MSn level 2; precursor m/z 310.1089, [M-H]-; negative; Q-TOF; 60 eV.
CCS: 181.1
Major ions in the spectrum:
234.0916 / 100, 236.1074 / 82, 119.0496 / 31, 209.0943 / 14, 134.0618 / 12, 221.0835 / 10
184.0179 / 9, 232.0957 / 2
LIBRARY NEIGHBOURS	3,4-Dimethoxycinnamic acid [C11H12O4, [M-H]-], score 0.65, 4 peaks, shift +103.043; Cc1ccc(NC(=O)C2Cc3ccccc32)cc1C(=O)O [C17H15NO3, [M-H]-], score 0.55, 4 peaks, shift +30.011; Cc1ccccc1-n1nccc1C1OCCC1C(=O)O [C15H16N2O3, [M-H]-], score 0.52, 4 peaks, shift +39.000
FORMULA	C18H17NO4
FRAGMENTS	236.1074 C16H14NO-, 234.0916 C16H12NO-, 209.0943 C15H13O-, 184.0179 C14H2N-, 134.0618 C8H8NO-, 119.0496 C8H7O-
SMILES	O=C(O)C1CCOC1c1cncc(-c2cccc3c2OCC3)c1
